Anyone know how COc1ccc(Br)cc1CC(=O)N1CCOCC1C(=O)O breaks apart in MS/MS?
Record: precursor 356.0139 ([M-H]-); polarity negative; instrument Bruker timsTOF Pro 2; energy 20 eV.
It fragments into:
78.919 3 Br-
130.051 100 C5H8NO3-
198.976 12 C8H8BrO-
224.956 9 C9H6BrO2-
312.026 6 C13H15BrNO3-
356.013 7 C14H15BrNO5-
